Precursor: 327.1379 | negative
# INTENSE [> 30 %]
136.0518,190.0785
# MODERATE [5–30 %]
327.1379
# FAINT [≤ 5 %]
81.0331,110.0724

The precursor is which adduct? [M-H]-. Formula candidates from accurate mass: C8H19ClF2N10 (+0.3 ppm), C16H17FN6O (+1.2 ppm), C15H27ClF2OS (+3.8 ppm), C17H26Cl2N2 (-6.5 ppm), C13H27ClFN2O2P (-9.4 ppm); 50 CHNOPSFCl formulas within 10 ppm. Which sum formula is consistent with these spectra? C16H17FN6O. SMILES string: c1cc(F)ccc1Cn1nccc1NC(=O)Nc1c(C)n[nH]c1C. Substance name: 3-(3,5-dimethyl-1H-pyrazol-4-yl)-1-{1-[(4-fluorophenyl)methyl]-1H-pyrazol-5-yl}urea. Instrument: Bruker timsTOF Pro 2. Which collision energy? 20 eV. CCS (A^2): 179.1.
